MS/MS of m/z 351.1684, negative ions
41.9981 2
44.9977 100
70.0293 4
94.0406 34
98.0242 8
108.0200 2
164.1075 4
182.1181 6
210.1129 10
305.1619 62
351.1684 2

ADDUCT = [M+HCOO]-
CANDIDATE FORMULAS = C13H27N2O4P (-2.1 ppm), C15H22N4O3 (+3.3 ppm), C13H24F2N4S (+4.0 ppm), C15H30O2S2 (+4.8 ppm); 7 CHNOPSFCl formulas within 5 ppm
FORMULA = C15H22N4O3
FRAGMENTS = 305.1619 C15H21N4O3-; 210.1129 C11H16NO3-; 94.0406 C4H4N3-
SMILES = O=C(NC1CCC(CO)CC1)C1CC(=O)N(c2cn[nH]c2)C1
INSTRUMENT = Orbitrap ID-X
COLLISION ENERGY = merged NCE 15/20/60
